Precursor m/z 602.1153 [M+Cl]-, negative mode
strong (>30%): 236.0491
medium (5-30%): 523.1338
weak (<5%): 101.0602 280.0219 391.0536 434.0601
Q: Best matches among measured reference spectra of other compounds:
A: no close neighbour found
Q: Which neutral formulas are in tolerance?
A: C23H29N5O8S2 (+0.3 ppm), C18H34Cl2F3NO11 (-0.4 ppm), C16H27F2N5O15 (-2.2 ppm), C37H20F3NO2 (+2.3 ppm), C24H36ClFNO5PS2 (+2.5 ppm); 326 CHNOPSFCl formulas within 5 ppm
Q: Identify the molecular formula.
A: C23H29N5O8S2
Q: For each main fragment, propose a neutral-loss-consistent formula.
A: 523.1338 C22H27N4O7S2-; 391.0536 C16H15N4O4S2-; 101.0602 C5H9O2-
Q: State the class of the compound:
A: Lactams / Beta lactams
Q: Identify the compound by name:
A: Cefcapene pivoxil
Q: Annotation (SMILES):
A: CCC=C(C(=O)NC1C(=O)N2C(C(=O)OCOC(=O)C(C)(C)C)=C(COC(N)=O)CSC12)c1csc(N)n1
Q: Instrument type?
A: Orbitrap ID-X
Q: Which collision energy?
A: 20% (normalized)
